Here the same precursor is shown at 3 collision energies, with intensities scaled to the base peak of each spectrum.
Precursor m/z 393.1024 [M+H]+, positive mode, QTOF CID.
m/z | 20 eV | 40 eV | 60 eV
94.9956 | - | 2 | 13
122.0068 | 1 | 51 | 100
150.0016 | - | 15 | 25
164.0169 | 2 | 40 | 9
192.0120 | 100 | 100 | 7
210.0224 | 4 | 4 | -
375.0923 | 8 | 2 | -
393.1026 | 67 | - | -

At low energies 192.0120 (C9H6NO2S+) dominates the spectrum; 122.0068 (C6H4NS+) does so at high energies.
fragments	192.0120 C9H6NO2S+, 164.0169 C8H6NOS+, 150.0016 C7H4NOS+, 122.0068 C6H4NS+
formula	C20H16N4O3S
smiles	c1(Oc2ccc(NC(=O)c3nc(-c4cccs4)oc3C)c(C)c2)ncccn1
